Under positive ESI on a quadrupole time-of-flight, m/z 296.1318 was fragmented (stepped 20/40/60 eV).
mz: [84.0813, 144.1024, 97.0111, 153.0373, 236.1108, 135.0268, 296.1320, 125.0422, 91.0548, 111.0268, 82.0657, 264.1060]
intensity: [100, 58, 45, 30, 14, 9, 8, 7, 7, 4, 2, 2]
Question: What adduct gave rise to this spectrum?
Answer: [M+H]+
Question: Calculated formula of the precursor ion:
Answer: C15H22NO3S+
Question: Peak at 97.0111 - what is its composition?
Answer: C5H5S+
Question: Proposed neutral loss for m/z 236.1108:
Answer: C2H4O2
Question: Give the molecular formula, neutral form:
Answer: C15H21NO3S
Question: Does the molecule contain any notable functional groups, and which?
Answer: ester, amide, methoxy, pyrrolidine, thiophene
Question: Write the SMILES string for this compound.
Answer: COC(=O)C1(C)CCCN1C(=O)CCCc1cccs1
